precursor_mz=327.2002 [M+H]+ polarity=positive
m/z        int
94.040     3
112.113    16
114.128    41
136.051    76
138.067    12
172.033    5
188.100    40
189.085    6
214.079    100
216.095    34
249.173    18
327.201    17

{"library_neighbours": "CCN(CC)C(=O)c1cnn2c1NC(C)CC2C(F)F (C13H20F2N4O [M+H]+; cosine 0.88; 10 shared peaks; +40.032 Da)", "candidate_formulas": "C18H28ClFN2 (+1.3 ppm), C15H29ClF2N2O (-2.2 ppm), C16H24F2N4O (+3.4 ppm), C9H27N8O3P (-4.4 ppm), C10H27ClN8O2 (-5.0 ppm); 25 CHNOPSFCl formulas within 10 ppm", "formula": "C16H24F2N4O", "precursor_ion": "C16H25F2N4O+", "groups": "amide; pyrrolidine; pyrazole", "smiles": "CCC1C(C)CCN1C(=O)c1cnn2c1NC(C)CC2C(F)F", "instrument": "Bruker timsTOF Pro 2", "collision_energy": "40 eV", "ccs": "177.2"}
